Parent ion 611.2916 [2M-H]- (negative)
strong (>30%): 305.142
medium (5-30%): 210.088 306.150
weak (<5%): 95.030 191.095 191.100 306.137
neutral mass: 306.1492
formula: C15H19FN4O2
fragments: 305.142 C15H18FN4O2-
smiles: Cn1cc(CN(CCCC(=O)O)Cc2ccc(F)cc2)nn1
instrument: Bruker timsTOF Pro 2
collision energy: stepped 20/40/60 eV
ccs: 241.9
